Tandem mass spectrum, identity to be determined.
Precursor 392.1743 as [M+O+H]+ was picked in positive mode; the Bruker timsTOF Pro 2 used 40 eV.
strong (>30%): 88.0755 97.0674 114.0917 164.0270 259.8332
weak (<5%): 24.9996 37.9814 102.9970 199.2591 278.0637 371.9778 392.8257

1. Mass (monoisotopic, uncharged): 375.1714
2. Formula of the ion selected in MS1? C20H27ClN3O3+
3. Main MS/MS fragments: 164.0270 C9H7ClN+, 114.0917 C6H12NO+
4. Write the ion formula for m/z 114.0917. C6H12NO+
5. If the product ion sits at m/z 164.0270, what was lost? C11H20N2O3
6. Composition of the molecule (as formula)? C20H26ClN3O2
7. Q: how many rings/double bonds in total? 9
8. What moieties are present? amide, tertiary amine, benzene ring, indole, pyrrolidine, aryl chloride
9. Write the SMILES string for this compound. O=C(Cc1c[nH]c2cc(Cl)ccc12)NCC1(N2CCCC2)CCOCC1
